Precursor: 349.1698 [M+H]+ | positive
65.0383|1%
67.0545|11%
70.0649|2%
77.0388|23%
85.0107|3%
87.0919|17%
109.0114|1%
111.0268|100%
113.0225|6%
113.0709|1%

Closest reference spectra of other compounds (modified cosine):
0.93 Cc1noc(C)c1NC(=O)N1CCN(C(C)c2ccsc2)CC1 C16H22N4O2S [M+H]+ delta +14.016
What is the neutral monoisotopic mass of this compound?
348.1620
Provide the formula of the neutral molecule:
C17H24N4O2S
Molecule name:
N-(3-ethyl-5-methyl-1,2-oxazol-4-yl)-4-[1-(thiophen-3-yl)ethyl]piperazine-1-carboxamide
Deduced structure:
CCc1noc(C)c1NC(=O)N1CCN(C(C)c2ccsc2)CC1
Instrument:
Bruker timsTOF Pro 2
Which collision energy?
60 eV
CCS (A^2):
183.5
